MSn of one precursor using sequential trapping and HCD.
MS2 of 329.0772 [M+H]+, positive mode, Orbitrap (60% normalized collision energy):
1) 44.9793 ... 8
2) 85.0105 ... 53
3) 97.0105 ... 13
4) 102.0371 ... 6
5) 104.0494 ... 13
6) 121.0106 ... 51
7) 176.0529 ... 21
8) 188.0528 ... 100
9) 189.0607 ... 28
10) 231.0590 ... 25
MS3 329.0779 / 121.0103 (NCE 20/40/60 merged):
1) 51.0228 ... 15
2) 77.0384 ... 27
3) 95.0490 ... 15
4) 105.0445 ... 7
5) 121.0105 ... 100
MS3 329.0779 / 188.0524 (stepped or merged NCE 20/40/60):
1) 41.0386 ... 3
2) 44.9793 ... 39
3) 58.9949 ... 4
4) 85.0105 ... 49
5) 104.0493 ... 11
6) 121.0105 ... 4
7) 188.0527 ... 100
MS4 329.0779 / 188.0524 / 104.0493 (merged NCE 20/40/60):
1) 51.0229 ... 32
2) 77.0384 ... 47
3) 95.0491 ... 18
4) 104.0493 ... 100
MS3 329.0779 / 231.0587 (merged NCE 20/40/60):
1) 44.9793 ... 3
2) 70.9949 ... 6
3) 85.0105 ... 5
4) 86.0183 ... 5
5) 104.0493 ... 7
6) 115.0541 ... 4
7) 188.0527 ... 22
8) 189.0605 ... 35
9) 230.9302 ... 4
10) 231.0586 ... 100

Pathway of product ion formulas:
C17H17N2OS2+, minus C6H7NOS gives C11H10NS+
C17H17N2OS2+, minus C5H6S gives C12H11N2OS+
Formula: C17H16N2OS2
Smiles: Cc1nc(-c2ccccc2)sc1CNC(=O)Cc1cccs1
